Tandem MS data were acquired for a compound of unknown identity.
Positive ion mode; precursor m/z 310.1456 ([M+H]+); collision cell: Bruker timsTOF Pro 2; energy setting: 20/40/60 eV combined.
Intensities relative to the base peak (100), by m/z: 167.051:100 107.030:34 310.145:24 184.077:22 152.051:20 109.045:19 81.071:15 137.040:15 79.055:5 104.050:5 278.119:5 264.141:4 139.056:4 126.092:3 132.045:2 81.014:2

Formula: C16H20FNO4
Name: 4-[4-fluoro-3-(methoxymethyl)benzamido]cyclohexane-1-carboxylic acid
Smiles: C1(C(=O)O)CCC(NC(=O)c2ccc(F)c(COC)c2)CC1
